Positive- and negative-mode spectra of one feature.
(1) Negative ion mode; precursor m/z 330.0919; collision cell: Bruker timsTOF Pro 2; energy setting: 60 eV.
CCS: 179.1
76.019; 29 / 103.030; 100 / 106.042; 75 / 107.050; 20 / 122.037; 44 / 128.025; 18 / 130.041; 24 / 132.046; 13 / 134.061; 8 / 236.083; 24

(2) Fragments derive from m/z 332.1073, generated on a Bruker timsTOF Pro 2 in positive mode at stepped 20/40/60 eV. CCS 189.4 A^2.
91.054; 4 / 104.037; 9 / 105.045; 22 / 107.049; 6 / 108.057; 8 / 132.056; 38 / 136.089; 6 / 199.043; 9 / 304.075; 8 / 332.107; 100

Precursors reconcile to 331.0992 from 330.0919 as [M-H]-, 331.1000 from 332.1073 as [M+H]+.
Suggest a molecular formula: C16H17N3O3S
For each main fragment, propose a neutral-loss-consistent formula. from the [M+H]+ precursor, 304.075 C14H14N3O3S+; 199.043 C9H11O3S+; 132.056 C7H6N3+; 105.045 C6H5N2+; 104.037 C6H4N2+
Name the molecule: N-[(5-cyanopyridin-3-yl)methyl]-4-ethoxy-3-methylbenzene-1-sulfonamide
Write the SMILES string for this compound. CCOc1ccc(S(=O)(=O)NCc2cncc(C#N)c2)cc1C
